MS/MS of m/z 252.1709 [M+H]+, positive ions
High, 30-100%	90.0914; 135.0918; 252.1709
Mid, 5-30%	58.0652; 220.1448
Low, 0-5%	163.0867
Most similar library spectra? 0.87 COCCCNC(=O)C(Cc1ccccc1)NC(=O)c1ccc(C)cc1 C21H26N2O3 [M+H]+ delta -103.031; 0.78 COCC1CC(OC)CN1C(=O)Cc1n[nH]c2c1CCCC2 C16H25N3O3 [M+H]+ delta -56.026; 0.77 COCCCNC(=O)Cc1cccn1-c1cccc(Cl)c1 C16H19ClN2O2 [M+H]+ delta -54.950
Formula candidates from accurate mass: C13H21N3O2 (+1.0 ppm), C10H22FN3O3 (-3.6 ppm), C8H22ClN7 (+4.4 ppm)
So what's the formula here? C13H21N3O2
Assign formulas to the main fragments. 220.1448 C12H18N3O+; 135.0918 C8H11N2+; 90.0914 C4H12NO+; 58.0652 C3H8N+
Structure, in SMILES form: COCCN(C)C(=O)C1CC(C)Cc2cn[nH]c21
MS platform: Orbitrap ID-X
Which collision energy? 20% (normalized)
